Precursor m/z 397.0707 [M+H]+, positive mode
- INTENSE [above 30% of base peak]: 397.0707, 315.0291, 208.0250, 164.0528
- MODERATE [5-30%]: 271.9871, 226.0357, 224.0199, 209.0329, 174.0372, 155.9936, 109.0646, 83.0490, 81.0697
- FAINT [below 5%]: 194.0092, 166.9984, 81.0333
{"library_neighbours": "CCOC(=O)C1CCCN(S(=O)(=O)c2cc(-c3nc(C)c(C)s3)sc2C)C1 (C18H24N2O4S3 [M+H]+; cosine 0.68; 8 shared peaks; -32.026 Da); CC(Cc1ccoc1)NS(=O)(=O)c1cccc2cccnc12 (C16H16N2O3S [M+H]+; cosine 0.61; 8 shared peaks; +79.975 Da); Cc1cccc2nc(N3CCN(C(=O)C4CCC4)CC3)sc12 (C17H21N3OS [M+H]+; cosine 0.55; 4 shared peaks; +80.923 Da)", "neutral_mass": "396.0636", "formula": "C17H20N2O3S3", "fragments": "315.0291 C12H15N2O2S3+, 271.9871 C10H10NO2S3+, 224.0199 C10H10NOS2+, 209.0329 C10H11NS2+, 208.0250 C10H10NS2+, 109.0646 C7H9O+, 83.0490 C5H7O+, 81.0697 C6H9+", "smiles": "Cc1nc(-c2cc(S(=O)(=O)NC(C)Cc3ccco3)c(C)s2)sc1C", "instrument": "Orbitrap ID-X", "collision_energy": "NCE 20/30/60 merged"}
